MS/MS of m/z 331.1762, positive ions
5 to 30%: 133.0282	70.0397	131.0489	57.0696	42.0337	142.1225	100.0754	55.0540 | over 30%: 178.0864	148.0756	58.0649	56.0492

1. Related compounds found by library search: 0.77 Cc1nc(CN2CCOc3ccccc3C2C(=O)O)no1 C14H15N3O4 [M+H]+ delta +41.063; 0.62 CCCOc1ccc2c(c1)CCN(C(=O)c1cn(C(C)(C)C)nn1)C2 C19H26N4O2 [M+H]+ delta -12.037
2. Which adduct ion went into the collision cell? [M+H]+
3. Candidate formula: C17H22N4O3
4. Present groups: carboxylic acid; tertiary amine; benzene ring
5. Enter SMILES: CC(C)Cn1ncnc1CN1CCOc2ccccc2C1C(=O)O
6. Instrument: Orbitrap ID-X
7. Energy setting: 60% (normalized)
